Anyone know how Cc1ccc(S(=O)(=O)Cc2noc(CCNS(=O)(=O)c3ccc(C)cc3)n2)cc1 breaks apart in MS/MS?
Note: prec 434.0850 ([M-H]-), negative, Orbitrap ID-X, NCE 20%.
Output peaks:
> 83.024 [50]
> 145.076 [3]
> 187.087 [34]
> 251.048 [100]
> 434.081 [3]
